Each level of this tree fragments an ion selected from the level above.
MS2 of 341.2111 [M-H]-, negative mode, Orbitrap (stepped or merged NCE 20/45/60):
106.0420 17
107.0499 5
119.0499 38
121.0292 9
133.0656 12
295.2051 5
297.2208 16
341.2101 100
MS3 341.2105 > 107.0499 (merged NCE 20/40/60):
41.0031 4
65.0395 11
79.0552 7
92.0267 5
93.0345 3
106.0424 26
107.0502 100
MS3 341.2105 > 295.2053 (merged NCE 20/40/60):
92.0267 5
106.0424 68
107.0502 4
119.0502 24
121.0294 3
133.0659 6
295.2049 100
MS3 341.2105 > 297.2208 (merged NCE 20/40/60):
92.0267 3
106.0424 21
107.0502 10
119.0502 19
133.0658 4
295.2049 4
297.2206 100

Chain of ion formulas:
C22H29O3- -(C15H22O2)-> C7H7O-
C22H29O3- -(CH2O2)-> C21H27O-
C22H29O3- -(CO2)-> C21H29O-
Formula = C22H30O3
Class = Benzoic acids and derivatives
Np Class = Polyketides; Aromatic polyketides; Catechols with side chains
Name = 2-Hydroxy-6-pentadeca-8,11,14-trienylbenzoic acid
Smiles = C=CCC=CCC=CCCCCCCCc1cccc(O)c1C(=O)O
